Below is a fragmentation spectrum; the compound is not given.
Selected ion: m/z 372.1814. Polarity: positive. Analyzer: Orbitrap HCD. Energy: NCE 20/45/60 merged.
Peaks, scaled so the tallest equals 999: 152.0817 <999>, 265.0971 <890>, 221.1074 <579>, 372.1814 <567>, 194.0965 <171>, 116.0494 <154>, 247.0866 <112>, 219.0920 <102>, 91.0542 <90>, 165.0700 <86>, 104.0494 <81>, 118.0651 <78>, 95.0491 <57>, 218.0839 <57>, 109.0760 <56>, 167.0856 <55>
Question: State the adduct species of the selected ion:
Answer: [M+H]+
Question: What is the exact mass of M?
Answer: 371.1746
Question: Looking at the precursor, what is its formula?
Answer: C22H22N5O+
Question: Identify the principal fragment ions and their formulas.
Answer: 265.0971 C14H11N5O+, 247.0866 C16H11N2O+, 221.1074 C15H13N2+, 219.0920 C15H11N2+, 152.0817 C7H10N3O+
Question: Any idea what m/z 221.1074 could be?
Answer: C15H13N2+
Question: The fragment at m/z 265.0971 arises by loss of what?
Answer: C8H11
Question: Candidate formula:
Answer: C22H21N5O
Question: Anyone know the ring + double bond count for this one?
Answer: 15
Question: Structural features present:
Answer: amide; benzene ring; imidazole; pyrazole
Question: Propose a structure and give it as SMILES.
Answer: O=C(Nc1c(CC)ncn1C)c1cc(-c2ccccc2)n(-c2ccccc2)n1
